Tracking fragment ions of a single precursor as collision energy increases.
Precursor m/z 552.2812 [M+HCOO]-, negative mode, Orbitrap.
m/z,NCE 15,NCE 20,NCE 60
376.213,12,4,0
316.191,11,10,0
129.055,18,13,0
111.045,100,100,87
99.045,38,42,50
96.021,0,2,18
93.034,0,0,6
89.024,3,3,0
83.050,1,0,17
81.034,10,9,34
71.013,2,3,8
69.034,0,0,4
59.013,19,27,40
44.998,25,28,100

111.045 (C6H7O2-) rules the low-energy spectrum, and 44.998 (CHO2-) rules the high-energy one.
{"formula": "C27H41NO8", "class": "Lipids and lipid-like molecules > Fatty Acyls", "smiles": "CC(=O)OC(C)C=CC(=O)NC1CC(C)C(CC=C(C)C=CC2OC(C)(O)CC3(CO3)C2O)OC1C"}
